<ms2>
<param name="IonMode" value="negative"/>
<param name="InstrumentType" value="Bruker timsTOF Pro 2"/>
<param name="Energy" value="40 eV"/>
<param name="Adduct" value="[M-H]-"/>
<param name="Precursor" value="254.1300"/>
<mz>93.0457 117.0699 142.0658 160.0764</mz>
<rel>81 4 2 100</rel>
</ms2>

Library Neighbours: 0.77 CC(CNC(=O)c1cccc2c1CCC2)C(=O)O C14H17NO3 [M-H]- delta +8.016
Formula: C15H17N3O
Precursor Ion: C15H16N3O-
Fragments: 160.0764 C10H10NO-; 117.0699 C9H9-; 93.0457 C5H5N2-
Smiles: CC(NC(=O)c1ccc2c(c1)CCC2)c1ncc[nH]1
